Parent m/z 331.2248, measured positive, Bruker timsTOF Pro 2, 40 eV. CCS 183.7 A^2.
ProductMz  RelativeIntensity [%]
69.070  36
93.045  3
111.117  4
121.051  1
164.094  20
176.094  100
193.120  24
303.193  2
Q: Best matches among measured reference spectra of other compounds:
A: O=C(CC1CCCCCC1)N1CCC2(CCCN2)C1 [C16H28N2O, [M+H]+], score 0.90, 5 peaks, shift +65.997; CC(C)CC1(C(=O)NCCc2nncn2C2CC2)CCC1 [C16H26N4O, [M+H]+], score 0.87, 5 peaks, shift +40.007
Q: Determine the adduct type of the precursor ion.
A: [M+H]+
Q: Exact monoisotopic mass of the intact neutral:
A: 330.2168
Q: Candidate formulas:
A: C17H26N6O (+2.2 ppm), C16H31ClN4O (-3.4 ppm), C11H28F2N6O3 (-4.8 ppm), C19H32F2S (-5.3 ppm), C12H26F4N6 (+6.1 ppm); 17 CHNOPSFCl formulas within 10 ppm
Q: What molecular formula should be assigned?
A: C17H26N6O
Q: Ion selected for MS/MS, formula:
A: C17H27N6O+
Q: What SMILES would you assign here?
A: CC(C)CC1(C(=O)NCc2nnc3ccc(N(C)C)nn23)CCC1
